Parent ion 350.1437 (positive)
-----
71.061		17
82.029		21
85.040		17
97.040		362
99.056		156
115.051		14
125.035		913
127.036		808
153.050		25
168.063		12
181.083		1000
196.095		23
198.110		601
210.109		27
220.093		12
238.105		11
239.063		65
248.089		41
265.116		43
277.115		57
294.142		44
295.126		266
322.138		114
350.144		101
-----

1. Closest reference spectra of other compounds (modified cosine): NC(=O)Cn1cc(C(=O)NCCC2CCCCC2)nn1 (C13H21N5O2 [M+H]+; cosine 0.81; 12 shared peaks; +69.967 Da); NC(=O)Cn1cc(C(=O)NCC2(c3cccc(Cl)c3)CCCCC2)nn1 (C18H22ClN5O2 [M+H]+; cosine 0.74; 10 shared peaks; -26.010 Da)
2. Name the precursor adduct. [M+H]+
3. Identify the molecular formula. C16H17F2N5O2
4. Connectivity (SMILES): n1nc(C(=O)NCC2(c3c(F)cccc3F)CCC2)cn1CC(N)=O
5. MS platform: Bruker timsTOF Pro 2
6. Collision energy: 20 eV
7. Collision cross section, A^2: 179.5
